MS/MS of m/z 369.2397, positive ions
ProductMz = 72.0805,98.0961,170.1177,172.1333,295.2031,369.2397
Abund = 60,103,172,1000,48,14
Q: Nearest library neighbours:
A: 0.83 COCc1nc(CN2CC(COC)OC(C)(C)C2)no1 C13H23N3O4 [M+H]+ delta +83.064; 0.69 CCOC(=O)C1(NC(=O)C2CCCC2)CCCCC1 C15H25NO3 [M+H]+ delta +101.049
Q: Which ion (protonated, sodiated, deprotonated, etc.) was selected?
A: [M+H]+
Q: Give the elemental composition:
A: C19H32N2O5
Q: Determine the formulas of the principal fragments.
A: 295.2031 C16H27N2O3+, 172.1333 C9H18NO2+, 170.1177 C9H16NO2+, 98.0961 C6H12N+, 72.0805 C4H10N+
Q: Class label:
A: Carboxylic acids and derivatives / Amino acids, peptides, and analogues
Q: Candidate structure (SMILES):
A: CCCC(NC(C)C(=O)N1C(C(=O)O)CC2CCCCC21)C(=O)OCC
Q: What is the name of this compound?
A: Perindopril
Q: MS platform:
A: Orbitrap ID-X
Q: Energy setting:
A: NCE 30%
